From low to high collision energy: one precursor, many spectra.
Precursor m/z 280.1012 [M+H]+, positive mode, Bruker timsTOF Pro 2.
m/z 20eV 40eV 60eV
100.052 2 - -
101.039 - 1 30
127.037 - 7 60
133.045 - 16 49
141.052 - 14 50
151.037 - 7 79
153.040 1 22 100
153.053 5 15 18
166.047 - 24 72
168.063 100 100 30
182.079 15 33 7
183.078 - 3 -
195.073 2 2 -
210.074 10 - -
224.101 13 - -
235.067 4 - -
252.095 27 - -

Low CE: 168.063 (C9H8F2N+) most intense. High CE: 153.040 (C8H5F2N+) most intense.
Exercise: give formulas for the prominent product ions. 210.074 C11H10F2NO+, 182.079 C10H10F2N+, 168.063 C9H8F2N+, 166.047 C9H6F2N+, 153.053 C9H7F2+, 153.040 C8H5F2N+, 151.037 C9H5F2+, 141.052 C8H7F2+
Top-ranked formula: C12H11F2N5O
Translate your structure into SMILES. O=C(Cn1cnnn1)N1CCc2c(F)ccc(F)c2C1
